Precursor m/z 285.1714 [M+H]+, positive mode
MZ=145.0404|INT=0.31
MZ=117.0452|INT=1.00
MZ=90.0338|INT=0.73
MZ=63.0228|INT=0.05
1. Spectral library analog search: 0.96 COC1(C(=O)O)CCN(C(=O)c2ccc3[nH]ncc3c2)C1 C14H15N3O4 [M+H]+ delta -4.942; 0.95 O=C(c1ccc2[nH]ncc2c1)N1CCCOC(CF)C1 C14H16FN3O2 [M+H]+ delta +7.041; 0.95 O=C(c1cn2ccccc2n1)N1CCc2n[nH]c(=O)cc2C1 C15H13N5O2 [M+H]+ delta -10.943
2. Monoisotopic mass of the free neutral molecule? 284.1637
3. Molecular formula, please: C16H20N4O
4. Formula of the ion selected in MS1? C16H21N4O+
5. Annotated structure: C1CN(CC2CC2)CCN1C(=O)c1ccc2[nH]ncc2c1
6. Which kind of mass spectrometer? Bruker timsTOF Pro 2
7. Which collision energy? 60 eV
8. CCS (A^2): 173.9
